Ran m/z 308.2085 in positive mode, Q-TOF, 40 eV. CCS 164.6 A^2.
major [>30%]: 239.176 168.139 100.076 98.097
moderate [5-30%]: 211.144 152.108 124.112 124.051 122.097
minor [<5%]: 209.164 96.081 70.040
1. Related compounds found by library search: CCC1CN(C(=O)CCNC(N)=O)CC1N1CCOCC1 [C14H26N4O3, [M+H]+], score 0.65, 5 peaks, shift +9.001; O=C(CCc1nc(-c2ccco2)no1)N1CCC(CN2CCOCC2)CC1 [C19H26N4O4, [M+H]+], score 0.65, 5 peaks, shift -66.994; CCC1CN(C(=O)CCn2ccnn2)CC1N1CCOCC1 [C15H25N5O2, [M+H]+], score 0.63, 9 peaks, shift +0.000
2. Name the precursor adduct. [M+H]+
3. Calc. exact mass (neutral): 307.2008
4. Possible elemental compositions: C15H25N5O2 (+1.3 ppm), C12H26FN5O3 (-2.4 ppm), C10H26ClN9 (+4.1 ppm), C13H24F3N5 (+9.3 ppm); 9 CHNOPSFCl formulas within 10 ppm
5. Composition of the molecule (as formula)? C15H25N5O2
6. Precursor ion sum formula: C15H26N5O2+
7. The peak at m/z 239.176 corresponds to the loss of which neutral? C2H3N3
8. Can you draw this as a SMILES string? O=C(CCn1cncn1)N1CCC(CN2CCOCC2)CC1
9. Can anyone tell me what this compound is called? 1-{4-[(morpholin-4-yl)methyl]piperidin-1-yl}-3-(1H-1,2,4-triazol-1-yl)propan-1-one
